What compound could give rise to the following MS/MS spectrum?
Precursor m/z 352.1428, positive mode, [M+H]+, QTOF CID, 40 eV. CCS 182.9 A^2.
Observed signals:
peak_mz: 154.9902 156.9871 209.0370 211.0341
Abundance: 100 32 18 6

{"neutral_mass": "351.1350", "precursor_ion": "C17H23ClN3O3+", "fragments": "209.0370 C11H10ClO2+; 154.9902 C7H4ClO2+", "formula": "C17H22ClN3O3", "rdbe": "8", "groups": "amide, urea, benzene ring, aryl chloride", "smiles": "NC(=O)N1CCCN(C(=O)c2ccc(OC3CCC3)cc2Cl)CC1"}
